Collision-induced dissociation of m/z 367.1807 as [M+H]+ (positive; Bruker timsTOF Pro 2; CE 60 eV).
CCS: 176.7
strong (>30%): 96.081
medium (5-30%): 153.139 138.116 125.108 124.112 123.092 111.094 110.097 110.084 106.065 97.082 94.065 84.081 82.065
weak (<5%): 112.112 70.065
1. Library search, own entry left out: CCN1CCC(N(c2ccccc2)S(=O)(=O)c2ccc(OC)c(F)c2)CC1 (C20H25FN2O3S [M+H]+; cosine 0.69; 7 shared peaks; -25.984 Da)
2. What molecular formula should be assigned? C17H26N4O3S
3. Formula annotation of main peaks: 138.116 C8H14N2+; 125.108 C7H13N2+; 110.097 C7H12N+; 96.081 C6H10N+; 84.081 C5H10N+
4. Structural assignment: CC1CN2CCCC2CN1CC(=O)NCc1ccc(S(N)(=O)=O)cc1
5. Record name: 2-{3-methyl-octahydropyrrolo[1,2-a]pyrazin-2-yl}-N-[(4-sulfamoylphenyl)methyl]acetamide
